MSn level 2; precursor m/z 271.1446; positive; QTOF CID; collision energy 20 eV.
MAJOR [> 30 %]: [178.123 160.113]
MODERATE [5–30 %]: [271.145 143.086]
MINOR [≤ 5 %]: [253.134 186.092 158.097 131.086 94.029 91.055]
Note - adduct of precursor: [M+H]+. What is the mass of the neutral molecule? 270.1368. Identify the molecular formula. C16H18N2O2. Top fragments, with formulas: 253.134 C16H17N2O+, 178.123 C11H16NO+, 160.113 C11H14N+, 143.086 C11H11+, 94.029 C5H4NO+, 91.055 C7H7+. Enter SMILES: OCC1(c2ccccc2)CCN(C(=O)c2ccc[nH]2)C1.
